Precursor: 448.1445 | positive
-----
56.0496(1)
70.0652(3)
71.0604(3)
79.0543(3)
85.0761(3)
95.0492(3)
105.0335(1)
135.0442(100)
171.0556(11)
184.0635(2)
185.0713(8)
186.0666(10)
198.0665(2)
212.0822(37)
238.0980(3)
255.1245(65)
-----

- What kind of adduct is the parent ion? [M+H]+
- Monoisotopic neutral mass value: 447.1365
- Formula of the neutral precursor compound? C23H21N5O3S
- Which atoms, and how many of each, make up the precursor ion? C23H22N5O3S+
- Which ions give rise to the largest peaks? 255.1245 C14H15N4O+, 212.0822 C12H10N3O+, 186.0666 C10H8N3O+, 171.0556 C10H7N2O+, 135.0442 C8H7O2+
- For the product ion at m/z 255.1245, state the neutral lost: C9H7NO2S
- Indicative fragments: 135.0442 = methylenedioxybenzyl or methoxybenzoyl
- What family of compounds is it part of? Piperazines
- Functional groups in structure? benzene ring; piperazine; furan; pyrimidine
- Putative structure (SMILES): c1nc(N2CCN(C(=S)NCc3ccc4c(c3)OCO4)CC2)c2oc3ccccc3c2n1
- What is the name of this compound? Amuvatinib
- Instrument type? Orbitrap ID-X
- Collision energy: 60% (normalized)
